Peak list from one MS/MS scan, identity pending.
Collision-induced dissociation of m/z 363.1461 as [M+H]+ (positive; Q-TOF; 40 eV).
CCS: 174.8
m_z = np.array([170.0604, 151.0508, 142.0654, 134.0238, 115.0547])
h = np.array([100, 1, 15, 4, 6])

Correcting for [M+H]+, the parent compound comes out at 363.1461 - 1.0073 = 362.1388 Da.
Against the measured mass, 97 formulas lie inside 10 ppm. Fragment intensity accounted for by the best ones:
C17H19FN4O4 -0.6 ppm, 100%
C13H18N10OS +0.7 ppm, 100%
C18H23N2O4P -2.0 ppm, 100%
C20H18N4O3 +2.6 ppm, 100%
Parsimony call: C20H18N4O3 (+2.6 ppm, RDBE 14) beats C17H19FN4O4, which covers the fragments equally but needs more heteroatom kinds.
Breaking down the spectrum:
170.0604 C11H8NO+, loss of C9H11N3O2
142.0654 C10H8N+, loss of C10H11N3O3
134.0238 C7H4NO2+, loss of C13H15N3O
Substructure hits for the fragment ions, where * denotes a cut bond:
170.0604 *C(=O)c1cccc2ccc(C)nc12
142.0654 *c1cccc2ccc(C)nc12
Record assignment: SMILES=Cc1ccc2cccc(C(=O)N3CC4CC3C4c3ocnc3C(N)=O)c2n1; formula=C20H18N4O3
